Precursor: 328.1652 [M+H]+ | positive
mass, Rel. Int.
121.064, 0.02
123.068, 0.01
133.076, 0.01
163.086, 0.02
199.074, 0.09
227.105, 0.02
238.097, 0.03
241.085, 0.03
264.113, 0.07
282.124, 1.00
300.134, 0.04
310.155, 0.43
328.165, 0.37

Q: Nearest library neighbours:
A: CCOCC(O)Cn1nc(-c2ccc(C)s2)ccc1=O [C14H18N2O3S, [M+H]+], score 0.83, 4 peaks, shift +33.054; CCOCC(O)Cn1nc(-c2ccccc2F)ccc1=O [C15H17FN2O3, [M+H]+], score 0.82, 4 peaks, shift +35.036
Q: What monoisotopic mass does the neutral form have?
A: 327.1583
Q: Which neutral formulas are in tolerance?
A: C10H25N5O5S (+0.9 ppm), C18H21N3O3 (-1.1 ppm), C11H18FN9O2 (+3.6 ppm), C15H22FN3O4 (-4.6 ppm); 18 CHNOPSFCl formulas within 5 ppm
Q: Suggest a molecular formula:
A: C18H21N3O3
Q: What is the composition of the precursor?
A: C18H22N3O3+
Q: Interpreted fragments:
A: 310.155 C18H20N3O2+, 300.134 C16H18N3O3+, 282.124 C16H16N3O2+, 264.113 C16H14N3O+, 199.074 C11H9N3O+
Q: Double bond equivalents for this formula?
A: 10
Q: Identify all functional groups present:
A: amide; benzene ring; pyrimidine
Q: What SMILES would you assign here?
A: CCOc1ccccc1NC(=O)c1cc(C2CCOCC2)ncn1
Q: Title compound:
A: N-(2-Ethoxyphenyl)-6-(oxan-4-yl)pyrimidine-4-carboxamide
Q: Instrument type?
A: Orbitrap ID-X
Q: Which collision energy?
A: NCE 30%
